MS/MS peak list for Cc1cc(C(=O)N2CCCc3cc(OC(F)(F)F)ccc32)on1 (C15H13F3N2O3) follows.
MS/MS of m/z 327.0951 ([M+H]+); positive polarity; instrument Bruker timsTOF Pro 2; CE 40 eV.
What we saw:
strong (>30%): 82.0291 [C4H4NO+] 202.0479 [C9H7F3NO+] 216.0275 [C9H5F3NO2+]
medium (5-30%): 110.0241 [C5H4NO2+] 116.0501 130.0657 131.0728 [C9H9N+] 212.0324 [C10H5F3NO+] 216.0640 [C10H9F3NO+] 217.0707 [C10H10F3NO+] 226.0480 [C11H7F3NO+] 230.0432 [C10H7F3NO2+] 244.0586 [C11H9F3NO2+] 257.0901 [C12H12F3N2O+]
weak (<5%): 148.0760 [C9H10NO+] 190.0475 [C8H7F3NO+] 201.0401 [C9H6F3NO+] 228.0638 [C11H9F3NO+] 229.0589 327.0961 [C15H14F3N2O3+]
Ion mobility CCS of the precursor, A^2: 168.5
